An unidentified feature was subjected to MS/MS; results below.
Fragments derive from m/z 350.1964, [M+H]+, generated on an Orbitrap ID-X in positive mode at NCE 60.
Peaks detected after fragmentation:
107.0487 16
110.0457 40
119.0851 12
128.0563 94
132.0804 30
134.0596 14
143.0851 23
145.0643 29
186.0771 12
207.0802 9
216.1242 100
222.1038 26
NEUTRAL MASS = 349.1903
FORMULA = C20H23N5O
GROUPS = methoxy, aniline nitrogen, benzene ring
SMILES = CCc1ccc(C2CC(c3ccccc3OC)n3nc(N)nc3N2)cc1
